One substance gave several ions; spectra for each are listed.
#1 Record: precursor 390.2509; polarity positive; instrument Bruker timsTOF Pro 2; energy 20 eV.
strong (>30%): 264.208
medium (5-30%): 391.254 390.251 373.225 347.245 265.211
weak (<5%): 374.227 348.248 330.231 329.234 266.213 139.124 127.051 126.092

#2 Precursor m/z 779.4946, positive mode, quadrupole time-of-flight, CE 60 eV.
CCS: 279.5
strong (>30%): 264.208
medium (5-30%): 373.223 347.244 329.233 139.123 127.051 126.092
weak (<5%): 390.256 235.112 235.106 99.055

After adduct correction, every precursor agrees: 389.2436 from 390.2509 as [M+H]+, 389.2437 from 779.4946 as [2M+H]+.
MolecularFormula:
C20H31N5O3
Annotated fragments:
from the [M+H]+ precursor, 373.225 C20H29N4O3+; 347.245 C19H31N4O2+; 329.234 C19H29N4O+; 264.208 C15H26N3O+; 127.051 C5H7N2O2+
Proposed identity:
(1-{3-[(3-cycloheptyl-1,2,4-oxadiazol-5-yl)methyl]piperidine-1-carbonyl}cyclopropyl)urea
Structure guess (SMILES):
NC(=O)NC1(C(=O)N2CCCC(Cc3nc(C4CCCCCC4)no3)C2)CC1
